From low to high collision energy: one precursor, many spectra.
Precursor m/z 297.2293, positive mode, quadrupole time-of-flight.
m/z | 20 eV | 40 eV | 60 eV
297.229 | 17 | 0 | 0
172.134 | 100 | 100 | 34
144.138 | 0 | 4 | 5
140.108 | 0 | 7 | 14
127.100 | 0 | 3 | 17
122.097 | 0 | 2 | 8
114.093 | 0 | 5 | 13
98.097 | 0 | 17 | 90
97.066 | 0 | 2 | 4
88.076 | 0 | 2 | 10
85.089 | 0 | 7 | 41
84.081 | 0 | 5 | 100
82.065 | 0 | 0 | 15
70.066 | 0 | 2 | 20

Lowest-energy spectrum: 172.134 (C9H18NO2+) on top. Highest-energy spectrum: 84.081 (C5H10N+) on top.
{"adduct": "[M+H]+", "fragments": "172.134 C9H18NO2+, 140.108 C8H14NO+, 114.093 C6H12NO+, 98.097 C6H12N+, 88.076 C4H10NO+, 85.089 C5H11N+, 84.081 C5H10N+, 82.065 C5H8N+", "formula": "C15H28N4O2", "smiles": "n1(CC(C)C)ncnc1CN1CC(COC)OC(C)(C)C1"}
